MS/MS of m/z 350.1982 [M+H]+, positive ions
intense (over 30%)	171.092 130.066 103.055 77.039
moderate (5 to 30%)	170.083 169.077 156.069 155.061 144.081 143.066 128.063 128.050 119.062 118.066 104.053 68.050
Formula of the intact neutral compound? C20H23N5O
What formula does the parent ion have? C20H24N5O+
Which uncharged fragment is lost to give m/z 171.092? C9H13N3O
Structure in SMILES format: Cc1nn(-c2ccccc2)cc1CNc1cccnc1N1CCOCC1
Instrument: Bruker timsTOF Pro 2
CE: 60 eV
Collision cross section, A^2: 192.3
